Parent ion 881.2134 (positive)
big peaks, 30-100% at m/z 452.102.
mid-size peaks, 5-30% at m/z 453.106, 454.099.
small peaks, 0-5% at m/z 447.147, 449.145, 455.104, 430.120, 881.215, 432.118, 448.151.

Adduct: [2M+Na]+
Neutral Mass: 429.1125
Formula: C18H24ClN3O5S
Instrument: Bruker timsTOF Pro 2
Collision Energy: 20 eV
Ccs: 271.5
